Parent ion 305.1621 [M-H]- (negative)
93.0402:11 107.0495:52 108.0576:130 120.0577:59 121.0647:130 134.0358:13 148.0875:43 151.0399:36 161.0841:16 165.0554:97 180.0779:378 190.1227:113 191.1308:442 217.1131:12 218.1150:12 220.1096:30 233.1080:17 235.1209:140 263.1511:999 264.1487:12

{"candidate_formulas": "C15H22N4O3 (+0.6 ppm), C9H23N8O2P (+4.0 ppm), C13H27N2O4P (-4.8 ppm), C14H27ClN2O3 (-5.4 ppm); 16 CHNOPSFCl formulas within 10 ppm", "formula": "C15H22N4O3", "precursor_ion": "C15H21N4O3-", "fragments": "263.1511 C13H19N4O2-; 191.1308 C10H15N4-; 180.0779 C8H10N3O2-", "neutral_losses": "C2H2O (ketene) to 263.1511", "smiles": "CCOC(=O)c1cnc(NCC2CCN(C(C)=O)C2)nc1C", "name": "ethyl 2-{[(1-acetylpyrrolidin-3-yl)methyl]amino}-4-methylpyrimidine-5-carboxylate", "instrument": "Bruker timsTOF Pro 2", "collision_energy": "40 eV", "ccs": "183.2"}
